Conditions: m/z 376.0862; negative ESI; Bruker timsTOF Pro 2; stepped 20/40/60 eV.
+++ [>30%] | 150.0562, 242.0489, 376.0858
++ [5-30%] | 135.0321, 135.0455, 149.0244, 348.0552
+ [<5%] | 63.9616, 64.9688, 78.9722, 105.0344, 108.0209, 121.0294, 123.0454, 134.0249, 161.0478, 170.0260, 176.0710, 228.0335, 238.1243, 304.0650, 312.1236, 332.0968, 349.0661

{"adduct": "[M-H]-", "neutral_mass": "377.0933", "precursor_ion": "C18H18NO6S-", "fragments": "348.0552 C16H14NO6S-, 242.0489 C10H12NO4S-, 150.0562 C8H8NO2-, 135.0455 C8H7O2-, 108.0209 C6H4O2-", "neutral_losses": "C2H4 (ethylene) to 348.0552", "formula": "C18H19NO6S", "rdbe": "10", "groups": "carboxylic acid; methoxy; sulfonamide; benzene ring", "smiles": "COc1cccc2c1OCCC2NS(=O)(=O)Cc1ccc(C(=O)O)cc1"}
